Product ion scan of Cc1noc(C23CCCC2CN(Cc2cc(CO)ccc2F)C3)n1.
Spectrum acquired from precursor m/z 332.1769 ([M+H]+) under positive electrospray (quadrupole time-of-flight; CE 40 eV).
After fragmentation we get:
mz | Rel. Int.
139.0561 | 1000
109.0455 | 67
91.0547 | 52
123.0610 | 21
